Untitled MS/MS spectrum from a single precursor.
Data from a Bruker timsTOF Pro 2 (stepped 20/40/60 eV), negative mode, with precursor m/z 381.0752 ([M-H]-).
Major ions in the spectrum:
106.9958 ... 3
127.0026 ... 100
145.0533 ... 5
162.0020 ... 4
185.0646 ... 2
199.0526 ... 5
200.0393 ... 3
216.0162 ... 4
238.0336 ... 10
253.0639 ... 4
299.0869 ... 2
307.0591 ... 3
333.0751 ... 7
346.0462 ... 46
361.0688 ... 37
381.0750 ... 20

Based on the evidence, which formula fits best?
C17H19FN2O3S2
Resolved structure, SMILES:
CC(Sc1ccccc1F)C(=O)Nc1cccc(S(=O)(=O)N(C)C)c1
